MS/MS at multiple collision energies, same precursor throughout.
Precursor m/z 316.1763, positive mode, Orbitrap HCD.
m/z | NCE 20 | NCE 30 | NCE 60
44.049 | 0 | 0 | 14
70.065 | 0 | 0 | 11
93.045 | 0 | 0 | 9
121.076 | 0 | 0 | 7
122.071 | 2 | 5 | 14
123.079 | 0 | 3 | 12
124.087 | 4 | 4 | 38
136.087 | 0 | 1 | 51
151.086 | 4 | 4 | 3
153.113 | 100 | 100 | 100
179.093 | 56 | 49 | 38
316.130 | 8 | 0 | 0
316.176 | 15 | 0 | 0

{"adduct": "[M+H]+", "fragments": "179.093 C8H11N4O+; 153.113 C7H13N4+; 136.087 C7H10N3+; 124.087 C6H10N3+; 123.079 C6H9N3+; 122.071 C6H8N3+; 44.049 C2H6N+", "formula": "C16H21N5O2", "smiles": "C(NC(=O)Nc1ccc(OC)cc1C)c1nccc(N(C)C)n1"}
